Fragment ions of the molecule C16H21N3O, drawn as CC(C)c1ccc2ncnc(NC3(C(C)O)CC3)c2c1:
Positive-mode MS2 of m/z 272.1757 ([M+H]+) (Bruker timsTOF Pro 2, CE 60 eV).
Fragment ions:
above 30% of base peak: 130.064 145.088 155.061 [C10H7N2+] 156.069 [C10H8N2+] 157.076 [C10H9N2+] 170.074 [C10H8N3+] 171.091 [C11H11N2+] 196.088 [C12H10N3+] 210.103 [C13H12N3+] | 5-30%: 103.055 142.053 153.045 [C10H5N2+] 182.074 [C11H8N3+] 197.099 211.111
Collision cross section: 170.4
